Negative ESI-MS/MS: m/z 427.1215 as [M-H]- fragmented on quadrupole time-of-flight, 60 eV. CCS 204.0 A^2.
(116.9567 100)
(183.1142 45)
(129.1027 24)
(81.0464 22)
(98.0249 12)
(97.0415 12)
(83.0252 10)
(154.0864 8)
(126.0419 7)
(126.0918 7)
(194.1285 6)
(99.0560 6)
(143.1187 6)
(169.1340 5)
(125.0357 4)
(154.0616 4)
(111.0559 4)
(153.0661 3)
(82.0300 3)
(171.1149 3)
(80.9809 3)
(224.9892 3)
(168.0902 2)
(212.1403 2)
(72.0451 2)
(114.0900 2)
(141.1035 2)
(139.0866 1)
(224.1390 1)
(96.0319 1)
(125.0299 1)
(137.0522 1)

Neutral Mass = 428.1285
Formula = C18H25ClN4O4S
Fragments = 183.1142 C9H15N2O2-, 129.1027 C6H13N2O-, 116.9567 C4H2ClS-, 98.0249 C4H4NO2-, 81.0464 C4H5N2-
Groups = amide, thiophene, aryl chloride
Smiles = CC(=O)NC(C(=O)N1CC(CNC(=O)c2cc(Cl)cs2)(C(N)=O)C1)C(C)(C)C
